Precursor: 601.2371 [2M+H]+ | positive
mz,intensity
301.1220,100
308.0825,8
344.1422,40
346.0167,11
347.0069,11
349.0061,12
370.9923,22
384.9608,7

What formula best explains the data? C13H20N2O4S. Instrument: Bruker timsTOF Pro 2. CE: 20 eV. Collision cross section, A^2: 227.3.
